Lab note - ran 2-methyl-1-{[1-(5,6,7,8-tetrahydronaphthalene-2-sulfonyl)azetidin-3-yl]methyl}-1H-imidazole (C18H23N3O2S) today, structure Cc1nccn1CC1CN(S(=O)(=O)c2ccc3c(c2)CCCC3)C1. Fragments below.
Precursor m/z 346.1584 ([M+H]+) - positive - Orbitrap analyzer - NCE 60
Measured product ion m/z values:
83.060 ... 0.20; 91.054 ... 0.65; 116.062 ... 0.13; 123.091 ... 1.00; 129.070 ... 0.17; 131.085 ... 0.19; 149.096 ... 0.30; 159.092 ... 0.67
